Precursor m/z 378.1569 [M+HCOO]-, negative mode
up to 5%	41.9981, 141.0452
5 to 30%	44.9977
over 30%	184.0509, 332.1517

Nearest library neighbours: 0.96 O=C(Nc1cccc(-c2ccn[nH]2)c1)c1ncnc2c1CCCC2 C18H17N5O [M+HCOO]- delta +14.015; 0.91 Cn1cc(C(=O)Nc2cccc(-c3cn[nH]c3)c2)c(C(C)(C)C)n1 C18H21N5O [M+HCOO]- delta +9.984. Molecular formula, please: C19H19N5O. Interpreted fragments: 332.1517 C19H18N5O-, 184.0509 C10H6N3O-, 141.0452 C9H5N2-. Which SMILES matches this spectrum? O=C(Nc1cccc(-c2ccn[nH]2)c1)c1ccc(N2CCCC2)nc1. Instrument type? Orbitrap ID-X. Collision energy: merged NCE 15/20/60.
